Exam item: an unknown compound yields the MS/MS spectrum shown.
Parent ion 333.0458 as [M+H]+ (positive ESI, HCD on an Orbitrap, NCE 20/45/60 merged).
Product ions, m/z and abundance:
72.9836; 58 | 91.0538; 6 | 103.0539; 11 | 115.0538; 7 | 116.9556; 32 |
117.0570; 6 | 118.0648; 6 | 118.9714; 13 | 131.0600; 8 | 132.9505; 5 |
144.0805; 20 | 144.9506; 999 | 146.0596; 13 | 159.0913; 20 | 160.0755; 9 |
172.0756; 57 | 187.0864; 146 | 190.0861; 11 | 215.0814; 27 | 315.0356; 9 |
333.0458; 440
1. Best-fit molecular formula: C16H13ClN2O2S
2. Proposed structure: Cc1coc(-c2cc(NC(=O)c3ccc(Cl)s3)ccc2C)n1
